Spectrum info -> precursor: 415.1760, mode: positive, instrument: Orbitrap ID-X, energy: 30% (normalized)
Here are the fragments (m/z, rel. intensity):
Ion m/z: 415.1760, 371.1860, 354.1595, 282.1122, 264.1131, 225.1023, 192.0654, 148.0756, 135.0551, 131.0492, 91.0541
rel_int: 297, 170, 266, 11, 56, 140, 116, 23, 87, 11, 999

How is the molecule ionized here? [M+H]+. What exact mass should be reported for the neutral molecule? 414.1692. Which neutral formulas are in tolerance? C22H24F2N4S (-0.6 ppm), C24H22N4O3 (-1.1 ppm), C15H28ClFN4O6 (+1.4 ppm), C13H24F2N6O7 (+3.1 ppm), C11H26F4N6O4S (+3.6 ppm); 70 CHNOPSFCl formulas within 5 ppm. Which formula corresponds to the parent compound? C24H22N4O3. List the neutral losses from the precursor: CO2 (carbon dioxide) to 371.1860. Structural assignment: C(OC(=O)NC(C)c1ccc(C(=O)Nc2ccnc3[nH]ccc23)cc1)c1ccccc1.
